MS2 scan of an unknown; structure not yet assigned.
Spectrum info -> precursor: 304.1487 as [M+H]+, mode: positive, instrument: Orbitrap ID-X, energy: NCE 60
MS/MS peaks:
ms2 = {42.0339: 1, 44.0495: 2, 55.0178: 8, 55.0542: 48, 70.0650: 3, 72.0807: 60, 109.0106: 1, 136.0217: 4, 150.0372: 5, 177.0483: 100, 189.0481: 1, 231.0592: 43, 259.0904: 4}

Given [M+H]+, one obtains M = 304.1487 - 1.0073 = 303.1414 Da.
5 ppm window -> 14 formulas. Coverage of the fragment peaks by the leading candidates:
C11H24F2NO4P +1.1 ppm, 57%
C10H20F3N3O4 +2.7 ppm, 93%
C16H21N3OS +2.9 ppm, 100%
C15H23ClFNO2 +4.3 ppm, 81%
C16H21N3OS explains m/z 136.0217 as C7H6NS+, a fragment for which C10H20F3N3O4 has no subformula.
Result: C16H21N3OS explains the most MS/MS signal at +2.9 ppm, RDBE 8.
MS2 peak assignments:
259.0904 C14H15N2OS+, loss of dimethylamine or ethylamine (C2H7N)
231.0592 C12H11N2OS+, loss of C4H11N
177.0483 C9H9N2S+, loss of C7H13NO
136.0217 C7H6NS+, loss of C9H16N2O
72.0807 C4H10N+, loss of C12H12N2OS
55.0542 C4H7+, loss of C12H15N3OS
55.0178 C3H3O+, loss of C13H19N3S
Match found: C16H21N3OS / CN(C)CCN(C(=O)C1CCC1)c1nc2ccccc2s1
